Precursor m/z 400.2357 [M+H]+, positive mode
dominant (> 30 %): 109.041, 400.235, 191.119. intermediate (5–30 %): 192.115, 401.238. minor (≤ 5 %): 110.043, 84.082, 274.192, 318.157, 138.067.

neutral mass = 399.2270
formula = C21H29N5O3
precursor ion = C21H30N5O3+
diagnostic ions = 84.082 = tetrahydropyridinium (piperidine type)
smiles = Cc1cc(C(=O)N2CCC(n3ncc(C(=O)O)c3C)CC2)nn1C1CCCCC1
instrument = Bruker timsTOF Pro 2
collision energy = stepped 20/40/60 eV
